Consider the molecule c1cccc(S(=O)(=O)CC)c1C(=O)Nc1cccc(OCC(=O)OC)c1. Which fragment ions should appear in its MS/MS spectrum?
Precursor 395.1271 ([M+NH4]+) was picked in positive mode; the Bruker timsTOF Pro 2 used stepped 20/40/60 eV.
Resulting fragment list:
97.011 4
104.026 9
141.000 3
168.996 100
170.991 8
197.027 98
199.025 4
378.101 5
Ion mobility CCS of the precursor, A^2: 254.2
